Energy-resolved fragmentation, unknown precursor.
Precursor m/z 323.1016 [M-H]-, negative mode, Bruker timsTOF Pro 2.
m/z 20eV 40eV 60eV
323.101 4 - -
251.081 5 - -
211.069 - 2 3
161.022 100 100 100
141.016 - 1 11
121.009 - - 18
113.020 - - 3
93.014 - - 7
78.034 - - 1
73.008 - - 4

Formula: C16H15F3N2O2
Smiles: CC(Oc1ccccc1C(F)(F)F)C(=O)NCc1cccnc1
